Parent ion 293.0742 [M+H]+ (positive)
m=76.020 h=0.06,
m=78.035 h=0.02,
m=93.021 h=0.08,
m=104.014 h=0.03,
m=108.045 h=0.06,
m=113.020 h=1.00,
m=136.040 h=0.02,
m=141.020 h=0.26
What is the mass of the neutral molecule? 292.0659. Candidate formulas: C14H10F2N2O3 (+3.3 ppm), C18H13O2P (+5.5 ppm), C15H17O2PS (-6.0 ppm); 56 CHNOPSFCl formulas within 10 ppm. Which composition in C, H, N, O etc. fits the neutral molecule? C14H10F2N2O3. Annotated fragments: 113.020 C6H3F2+, 93.021 C5H3NO+. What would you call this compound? methyl 2-(3,5-difluorobenzamido)pyridine-4-carboxylate. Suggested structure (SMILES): COC(=O)c1ccnc(NC(=O)c2cc(F)cc(F)c2)c1. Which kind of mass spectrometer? Bruker timsTOF Pro 2. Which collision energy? 60 eV. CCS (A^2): 164.7.
